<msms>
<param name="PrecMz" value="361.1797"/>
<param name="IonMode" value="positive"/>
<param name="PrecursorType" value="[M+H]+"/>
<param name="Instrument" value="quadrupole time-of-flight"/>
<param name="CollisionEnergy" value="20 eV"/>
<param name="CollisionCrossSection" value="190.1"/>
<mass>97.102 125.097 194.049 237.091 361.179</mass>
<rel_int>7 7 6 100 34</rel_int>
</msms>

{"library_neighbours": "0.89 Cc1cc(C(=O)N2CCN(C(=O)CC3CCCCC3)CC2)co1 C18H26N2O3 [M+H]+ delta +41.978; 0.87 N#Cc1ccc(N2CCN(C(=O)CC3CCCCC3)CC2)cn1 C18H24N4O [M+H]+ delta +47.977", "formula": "C19H25ClN4O", "smiles": "C(=O)(CC1CCCCC1)N1CCN(c2nc(C)c(C#N)cc2Cl)CC1"}
